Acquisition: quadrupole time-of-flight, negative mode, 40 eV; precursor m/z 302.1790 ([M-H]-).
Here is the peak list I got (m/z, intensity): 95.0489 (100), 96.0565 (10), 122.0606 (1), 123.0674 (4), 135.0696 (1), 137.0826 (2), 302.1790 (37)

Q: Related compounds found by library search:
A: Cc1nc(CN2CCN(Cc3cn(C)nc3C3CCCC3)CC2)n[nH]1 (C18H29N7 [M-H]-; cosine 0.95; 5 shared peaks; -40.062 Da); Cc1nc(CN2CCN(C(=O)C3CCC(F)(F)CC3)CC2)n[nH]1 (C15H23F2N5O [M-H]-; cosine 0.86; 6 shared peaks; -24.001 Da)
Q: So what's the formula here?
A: C16H22FN5
Q: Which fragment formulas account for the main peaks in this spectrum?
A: 123.0674 C5H7N4-, 96.0565 C4H6N3-, 95.0489 C4H5N3-
Q: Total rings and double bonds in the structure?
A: 8
Q: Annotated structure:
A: Cc1nc(CN2CCN(Cc3ccc(F)c(C)c3)CC2)n[nH]1
